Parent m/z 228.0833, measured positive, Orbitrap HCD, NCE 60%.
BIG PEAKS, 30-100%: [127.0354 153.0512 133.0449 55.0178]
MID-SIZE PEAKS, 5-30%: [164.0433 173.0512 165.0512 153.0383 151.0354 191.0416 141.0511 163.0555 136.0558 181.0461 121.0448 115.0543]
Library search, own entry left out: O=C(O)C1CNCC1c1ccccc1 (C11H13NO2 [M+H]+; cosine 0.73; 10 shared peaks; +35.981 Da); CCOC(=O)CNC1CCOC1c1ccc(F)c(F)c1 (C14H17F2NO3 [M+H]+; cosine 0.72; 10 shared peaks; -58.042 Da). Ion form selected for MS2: [M+H]+. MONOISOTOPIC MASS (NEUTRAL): 227.0758. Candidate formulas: C6H17N3O2S2 (-0.9 ppm), C11H11F2NO2 (+1.1 ppm), C14H13NS (-3.7 ppm); 5 CHNOPSFCl formulas within 5 ppm. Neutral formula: C11H11F2NO2. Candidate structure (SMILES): O=C(O)C1CNCC1c1ccc(F)cc1F. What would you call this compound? (3S,4R)-4-(2,4-DIFLUOROPHENYL)PYRROLIDINE-3-CARBOXYLIC ACID.
